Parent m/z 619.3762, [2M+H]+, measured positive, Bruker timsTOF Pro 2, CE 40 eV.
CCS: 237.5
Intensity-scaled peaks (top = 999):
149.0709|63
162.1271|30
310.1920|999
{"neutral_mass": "309.1841", "formula": "C19H23N3O", "name": "3-benzyl-N-[(6-methylpyridin-3-yl)methyl]pyrrolidine-1-carboxamide", "smiles": "Cc1ccc(CNC(=O)N2CCC(Cc3ccccc3)C2)cn1"}
